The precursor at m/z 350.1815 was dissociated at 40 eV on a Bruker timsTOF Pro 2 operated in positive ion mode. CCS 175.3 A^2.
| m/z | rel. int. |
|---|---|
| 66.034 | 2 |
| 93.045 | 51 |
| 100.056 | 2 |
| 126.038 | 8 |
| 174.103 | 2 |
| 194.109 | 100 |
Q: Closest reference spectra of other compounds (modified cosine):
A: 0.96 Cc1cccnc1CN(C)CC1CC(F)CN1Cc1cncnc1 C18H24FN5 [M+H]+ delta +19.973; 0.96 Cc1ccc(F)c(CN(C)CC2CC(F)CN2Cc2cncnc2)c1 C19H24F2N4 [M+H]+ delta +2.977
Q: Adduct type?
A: [M+H]+
Q: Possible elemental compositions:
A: C17H24FN5S (+1.7 ppm), C16H23N5O4 (-2.2 ppm), C15H26F2N3O2P (+3.3 ppm), C11H23N7O6 (+9.3 ppm); 35 CHNOPSFCl formulas within 10 ppm
Q: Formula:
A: C17H24FN5S
Q: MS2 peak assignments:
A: 194.109 C10H13FN3+; 126.038 C6H8NS+; 93.045 C5H5N2+
Q: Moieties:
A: tertiary amine, pyrrolidine, thiazole, pyrimidine
Q: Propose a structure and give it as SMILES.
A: CCc1nc(CN(C)CC2CC(F)CN2Cc2cncnc2)cs1
